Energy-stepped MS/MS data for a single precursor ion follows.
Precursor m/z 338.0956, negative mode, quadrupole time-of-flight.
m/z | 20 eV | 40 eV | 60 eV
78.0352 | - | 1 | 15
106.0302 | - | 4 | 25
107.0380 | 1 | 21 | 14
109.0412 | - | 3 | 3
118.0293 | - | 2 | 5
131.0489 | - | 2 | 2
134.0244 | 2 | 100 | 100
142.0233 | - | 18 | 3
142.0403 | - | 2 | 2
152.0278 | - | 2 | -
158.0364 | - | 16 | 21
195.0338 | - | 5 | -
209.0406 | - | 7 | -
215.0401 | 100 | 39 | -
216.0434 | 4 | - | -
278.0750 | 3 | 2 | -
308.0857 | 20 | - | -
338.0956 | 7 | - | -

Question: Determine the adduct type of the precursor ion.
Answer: [M-H]-
Question: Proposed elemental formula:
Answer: C15H15F2N3O4
Question: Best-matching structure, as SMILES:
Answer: O=C(Nc1ccc(OCc2noc(C3CC3)n2)cc1)C(F)(F)CO
